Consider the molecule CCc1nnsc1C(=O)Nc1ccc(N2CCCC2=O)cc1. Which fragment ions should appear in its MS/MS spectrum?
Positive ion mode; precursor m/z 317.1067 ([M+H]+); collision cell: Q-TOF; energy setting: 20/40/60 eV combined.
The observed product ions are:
Large: m/z 289.101	203.082 [C11H11N2O2+]	201.103	256.121	255.113
Medium: m/z 175.087 [C10H11N2O+]	261.069	121.077 [C7H9N2+]	176.095 [C10H12N2O+]	187.087 [C11H11N2O+]	199.087	219.059	227.118	173.075	205.044	237.103	160.076 [C10H10NO+]	186.081	170.060
